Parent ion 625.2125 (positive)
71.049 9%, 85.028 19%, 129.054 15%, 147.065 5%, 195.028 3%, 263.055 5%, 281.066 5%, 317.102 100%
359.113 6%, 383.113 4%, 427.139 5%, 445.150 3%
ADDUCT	[M+H]+
FORMULA	C29H36O15
FRAGMENTS	427.139 C23H23O8+; 359.113 C19H19O7+; 317.102 C17H17O6+; 263.055 C13H11O6+; 147.065 C6H11O4+; 129.054 C6H9O3+; 85.028 C4H5O2+; 71.049 C4H7O+
CLASS	Flavonoids
GROUPS	ketone, phenol, alcohol, methoxy, glycoside, benzene ring
SMILES	COc1ccc(C2CC(=O)c3c(O)cc(OC4OC(COC5OC(C)C(O)C(O)C5O)C(O)C(O)C4O)cc3O2)cc1OC
NAME	Methyl hesperidin
INSTRUMENT	Orbitrap ID-X
COLLISION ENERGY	20% (normalized)
